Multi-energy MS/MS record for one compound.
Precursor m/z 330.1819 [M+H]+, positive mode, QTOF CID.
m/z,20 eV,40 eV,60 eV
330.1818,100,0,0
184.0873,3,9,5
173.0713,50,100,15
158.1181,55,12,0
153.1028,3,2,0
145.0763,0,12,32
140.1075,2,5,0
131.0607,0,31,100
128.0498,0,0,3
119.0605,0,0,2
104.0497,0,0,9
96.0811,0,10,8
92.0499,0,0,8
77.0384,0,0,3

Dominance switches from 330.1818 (C18H24N3O3+) to 131.0607 (C8H7N2+) across the collision energy range.
1. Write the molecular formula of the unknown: C18H23N3O3
2. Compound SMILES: O=C(O)CCC1CCCN(C(=O)CCc2nc3ccccc3[nH]2)C1
